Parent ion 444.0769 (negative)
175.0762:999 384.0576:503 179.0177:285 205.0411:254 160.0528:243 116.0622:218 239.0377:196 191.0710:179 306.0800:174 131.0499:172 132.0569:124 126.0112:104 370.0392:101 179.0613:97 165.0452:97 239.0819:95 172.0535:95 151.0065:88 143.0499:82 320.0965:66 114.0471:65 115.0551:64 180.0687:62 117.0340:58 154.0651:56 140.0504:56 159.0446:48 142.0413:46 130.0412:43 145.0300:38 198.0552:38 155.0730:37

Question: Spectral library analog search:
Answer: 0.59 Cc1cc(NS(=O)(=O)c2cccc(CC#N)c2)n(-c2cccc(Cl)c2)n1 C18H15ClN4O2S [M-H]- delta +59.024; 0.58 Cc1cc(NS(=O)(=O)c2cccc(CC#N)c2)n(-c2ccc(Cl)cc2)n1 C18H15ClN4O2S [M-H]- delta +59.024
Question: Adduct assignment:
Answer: [M-H]-
Question: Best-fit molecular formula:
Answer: C21H20ClN3O4S
Question: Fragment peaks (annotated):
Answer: 384.0576 C19H15ClN3O2S-, 179.0177 C9H7O2S-, 175.0762 C11H11O2-, 131.0499 C9H7O-, 117.0340 C8H5O-, 116.0622 C9H8-, 115.0551 C9H7-, 114.0471 C9H6-
Question: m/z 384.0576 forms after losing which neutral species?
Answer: C2H4O2
Question: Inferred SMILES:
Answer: COC(=O)C1(c2ccc(S(=O)(=O)Nc3cc(C)nn3-c3ccc(Cl)cc3)cc2)CC1
Question: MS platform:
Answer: Bruker timsTOF Pro 2
Question: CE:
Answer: 60 eV
Question: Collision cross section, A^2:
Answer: 206.8
